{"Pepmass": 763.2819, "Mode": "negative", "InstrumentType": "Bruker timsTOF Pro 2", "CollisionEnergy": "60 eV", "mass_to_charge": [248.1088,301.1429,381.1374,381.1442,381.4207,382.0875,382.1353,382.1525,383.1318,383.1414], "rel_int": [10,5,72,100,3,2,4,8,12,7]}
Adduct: [2M-H]-
Formula: C20H22N4O2S
Name: N1-cyclopentyl-N3-(6-methanesulfonylquinazolin-4-yl)benzene-1,3-diamine
Smiles: CS(=O)(=O)c1ccc2ncnc(Nc3cccc(NC4CCCC4)c3)c2c1
